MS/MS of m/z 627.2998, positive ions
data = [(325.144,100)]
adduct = [2M+Na]+
formula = C16H19FN4O
fragments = 325.144 C16H19FN4NaO+
rdbe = 9
instrument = Bruker timsTOF Pro 2
collision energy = 20/40/60 eV combined
ccs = 237.2
